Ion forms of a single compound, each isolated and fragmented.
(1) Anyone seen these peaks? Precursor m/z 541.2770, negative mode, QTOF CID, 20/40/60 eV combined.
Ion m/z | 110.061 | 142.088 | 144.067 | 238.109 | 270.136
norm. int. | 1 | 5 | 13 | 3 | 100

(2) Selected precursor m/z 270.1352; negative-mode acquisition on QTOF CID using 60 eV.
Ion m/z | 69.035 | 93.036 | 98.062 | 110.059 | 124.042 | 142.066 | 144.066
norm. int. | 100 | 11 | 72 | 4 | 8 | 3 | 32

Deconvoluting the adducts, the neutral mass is 271.1421 from 541.2770 as [2M-H]-; 271.1425 from 270.1352 as [M-H]-.
FORMULA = C13H21NO5
FRAGMENTS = from the [M-H]- precursor, 144.066 C6H10NO3-, 124.042 C6H6NO2-, 98.062 C5H8NO-, 93.036 C6H5O-, 69.035 C4H5O-
SMILES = C1CCC1(CC(=O)N1CCC(O)(C(=O)O)CC1)OC
